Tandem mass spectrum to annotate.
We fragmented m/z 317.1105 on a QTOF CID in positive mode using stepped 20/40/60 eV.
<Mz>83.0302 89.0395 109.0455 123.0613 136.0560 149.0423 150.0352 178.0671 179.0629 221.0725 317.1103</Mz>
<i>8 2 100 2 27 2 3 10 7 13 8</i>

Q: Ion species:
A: [M+H]+
Q: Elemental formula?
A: C17H14F2N2O2
Q: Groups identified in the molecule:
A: imide; urea; benzene ring; aryl fluoride
Q: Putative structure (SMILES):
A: O=C1CC(c2ccc(F)cc2)NC(=O)N1Cc1ccccc1F
